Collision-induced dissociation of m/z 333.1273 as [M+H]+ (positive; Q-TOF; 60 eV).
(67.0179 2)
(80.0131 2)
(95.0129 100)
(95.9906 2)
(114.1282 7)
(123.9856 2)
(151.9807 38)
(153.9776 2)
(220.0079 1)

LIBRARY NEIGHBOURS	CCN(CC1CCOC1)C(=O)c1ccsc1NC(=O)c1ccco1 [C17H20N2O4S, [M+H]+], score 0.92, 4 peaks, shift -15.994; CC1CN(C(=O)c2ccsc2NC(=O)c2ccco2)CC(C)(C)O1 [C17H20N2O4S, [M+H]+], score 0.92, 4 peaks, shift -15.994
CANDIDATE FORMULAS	C13H23ClF2O5 (-0.6 ppm), C17H20N2O3S (+1.7 ppm), C15H22F2N2S2 (+2.3 ppm), C15H25O4PS (-3.3 ppm), C14H21F5OS (-9.9 ppm); 73 CHNOPSFCl formulas within 10 ppm
FORMULA	C17H20N2O3S
FRAGMENTS	151.9807 C6H2NO2S+, 114.1282 C7H16N+, 95.0129 C5H3O2+
SMILES	O=C(Nc1ccsc1C(=O)N1CCCCCCC1)c1ccoc1
